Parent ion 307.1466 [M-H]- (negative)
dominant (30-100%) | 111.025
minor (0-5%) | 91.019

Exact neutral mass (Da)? 308.1536. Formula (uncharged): C16H21FN2O3. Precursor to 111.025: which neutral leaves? C10H16N2O2. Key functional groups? amide, benzene ring, piperidine, aryl fluoride. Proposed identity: N-(1-acetylpiperidin-4-yl)-3-(4-fluorophenoxy)propanamide. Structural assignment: c1cc(F)ccc1OCCC(=O)NC1CCN(C(C)=O)CC1. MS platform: Bruker timsTOF Pro 2. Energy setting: 40 eV. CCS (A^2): 178.9.
